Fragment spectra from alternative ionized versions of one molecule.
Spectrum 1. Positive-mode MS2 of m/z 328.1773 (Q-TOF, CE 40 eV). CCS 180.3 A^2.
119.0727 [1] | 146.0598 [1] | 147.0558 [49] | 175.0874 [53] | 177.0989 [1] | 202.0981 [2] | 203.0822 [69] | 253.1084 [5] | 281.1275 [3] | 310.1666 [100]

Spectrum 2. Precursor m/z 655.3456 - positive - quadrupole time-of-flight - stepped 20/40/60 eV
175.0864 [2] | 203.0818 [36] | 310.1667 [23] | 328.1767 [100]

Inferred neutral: 327.1700 from 328.1773 as [M+H]+; 327.1692 from 655.3456 as [2M+H]+
formula: C17H21N5O2
fragments: from the [M+H]+ precursor, 310.1666 C17H20N5O+, 253.1084 C14H13N4O+, 203.0822 C11H11N2O2+, 175.0874 C10H11N2O+, 147.0558 C8H7N2O+
name: 3-(2-oxo-1,3-diazinan-1-yl)-N-(5-propyl-1H-pyrazol-3-yl)benzamide
smiles: CCCc1cc(NC(=O)c2cccc(N3CCCNC3=O)c2)n[nH]1
